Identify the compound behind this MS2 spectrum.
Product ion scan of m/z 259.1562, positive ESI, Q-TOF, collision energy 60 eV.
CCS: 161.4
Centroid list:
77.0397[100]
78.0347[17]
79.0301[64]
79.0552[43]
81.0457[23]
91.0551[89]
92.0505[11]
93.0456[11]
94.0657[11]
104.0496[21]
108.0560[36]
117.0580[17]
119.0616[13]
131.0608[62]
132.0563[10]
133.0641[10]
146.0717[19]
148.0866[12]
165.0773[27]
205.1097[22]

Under [M+H]+, neutral M equals 259.1562 - 1.0073 = 258.1489 Da.
Taking C14H18N4O from the 11 candidates at 10 ppm (+3.3 ppm error, RDBE 8).
Interpreting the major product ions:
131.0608 C8H7N2+, loss of C6H12N2O
91.0551 C7H7+, loss of C7H12N4O
79.0552 C6H7+, loss of C8H12N4O
79.0301 C4H3N2+, loss of C10H16N2O
77.0397 C6H5+, loss of C8H14N4O
Annotation: CNC(=O)c1ccc(N2CC3CC=CCC3C2)nn1, C14H18N4O
